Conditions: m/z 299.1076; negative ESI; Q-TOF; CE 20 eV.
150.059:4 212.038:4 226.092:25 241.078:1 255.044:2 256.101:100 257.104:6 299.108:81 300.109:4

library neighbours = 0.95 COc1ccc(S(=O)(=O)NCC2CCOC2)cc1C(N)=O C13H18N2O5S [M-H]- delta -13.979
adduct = [M-H]-
candidate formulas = C13H17F5O2 (0.0 ppm), C13H20N2O4S (+1.7 ppm), C15H22Cl2N2 (-3.8 ppm), C15H21ClO4 (+6.8 ppm), C17H12N6 (+8.4 ppm); 44 CHNOPSFCl formulas within 10 ppm
formula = C13H20N2O4S
fragments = 256.101 C12H18NO3S-; 226.092 C11H16NO2S-; 150.059 C5H12NO2S-
groups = amide; methoxy; sulfonamide; benzene ring
smiles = CCC(C)(C)NS(=O)(=O)c1ccc(OC)c(C(N)=O)c1
